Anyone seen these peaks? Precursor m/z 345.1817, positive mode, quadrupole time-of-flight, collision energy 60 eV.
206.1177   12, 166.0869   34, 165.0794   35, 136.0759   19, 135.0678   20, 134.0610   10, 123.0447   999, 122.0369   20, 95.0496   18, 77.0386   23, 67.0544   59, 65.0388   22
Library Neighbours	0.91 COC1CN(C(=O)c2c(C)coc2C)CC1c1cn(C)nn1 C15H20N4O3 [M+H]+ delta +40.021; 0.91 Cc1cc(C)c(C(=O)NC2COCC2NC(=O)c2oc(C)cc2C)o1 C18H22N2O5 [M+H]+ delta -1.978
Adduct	[M+H]+
Formula	C19H24N2O4
Precursor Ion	C19H25N2O4+
Fragments	166.0869 C9H12NO2+; 165.0794 C9H11NO2+; 123.0447 C7H7O2+; 67.0544 C5H7+
Groups	amide, furan
Smiles	Cc1cc(C)c(C(=O)NCCN(C(=O)c2oc(C)cc2C)C2CC2)o1
